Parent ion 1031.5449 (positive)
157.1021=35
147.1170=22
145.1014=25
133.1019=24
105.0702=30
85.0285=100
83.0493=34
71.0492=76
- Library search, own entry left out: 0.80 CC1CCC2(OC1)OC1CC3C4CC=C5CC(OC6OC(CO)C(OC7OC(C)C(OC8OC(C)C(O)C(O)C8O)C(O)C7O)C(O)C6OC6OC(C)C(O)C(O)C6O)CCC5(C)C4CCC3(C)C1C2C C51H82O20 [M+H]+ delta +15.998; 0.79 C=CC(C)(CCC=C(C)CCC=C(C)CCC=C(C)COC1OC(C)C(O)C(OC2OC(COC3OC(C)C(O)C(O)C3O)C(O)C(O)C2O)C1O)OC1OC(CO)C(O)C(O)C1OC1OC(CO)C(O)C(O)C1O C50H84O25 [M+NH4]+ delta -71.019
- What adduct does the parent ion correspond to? [M+H]+
- Mass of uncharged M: 1030.5349
- Formula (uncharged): C51H82O21
- Major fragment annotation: 85.0285 C4H5O2+, 83.0493 C5H7O+, 71.0492 C4H7O+
- Biosynthetic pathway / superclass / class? Terpenoids / Steroids
- Which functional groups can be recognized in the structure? alcohol; glycoside; steroid-type tetracycle
- What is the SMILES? CC1=C(CCC(C)COC2OC(CO)C(O)C(O)C2O)OC2CC3C4CC=C5CC(OC6OC(CO)C(OC7OC(C)C(O)C(O)C7O)C(O)C6OC6OC(C)C(O)C(O)C6O)CCC5(C)C4CCC3(C)C12
- Putative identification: Pseudoprotodioscin
- Natural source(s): Smilax china, Dioscorea panthaica, Smilax stans, Asparagus cochinchinensis and others
- Which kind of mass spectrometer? Orbitrap ID-X
- Collision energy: NCE 60
